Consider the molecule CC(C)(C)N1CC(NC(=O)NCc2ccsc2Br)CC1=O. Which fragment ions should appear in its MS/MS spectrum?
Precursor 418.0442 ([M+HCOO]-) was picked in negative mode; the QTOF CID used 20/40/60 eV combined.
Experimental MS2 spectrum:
78.919 100 Br-
138.093 10 C8H12NO-
190.011 6
Collision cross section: 194.6
